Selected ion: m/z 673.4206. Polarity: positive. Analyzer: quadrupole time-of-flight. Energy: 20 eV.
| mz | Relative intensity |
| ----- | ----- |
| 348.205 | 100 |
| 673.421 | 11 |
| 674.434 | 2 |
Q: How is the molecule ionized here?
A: [2M+Na]+
Q: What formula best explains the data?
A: C20H27N3O
Q: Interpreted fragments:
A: 348.205 C20H27N3NaO+
